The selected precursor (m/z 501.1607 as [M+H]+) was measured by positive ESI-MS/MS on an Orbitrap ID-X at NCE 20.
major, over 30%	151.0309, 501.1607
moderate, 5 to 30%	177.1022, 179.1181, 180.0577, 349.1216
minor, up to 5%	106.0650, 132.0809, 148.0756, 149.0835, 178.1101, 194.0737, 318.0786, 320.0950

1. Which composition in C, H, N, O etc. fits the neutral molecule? C26H29ClN2O4S
2. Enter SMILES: COc1ccc(S(=O)(=O)N(CCO)c2ccccc2CN(C)CC=Cc2ccc(Cl)cc2)cc1
3. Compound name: kn-93
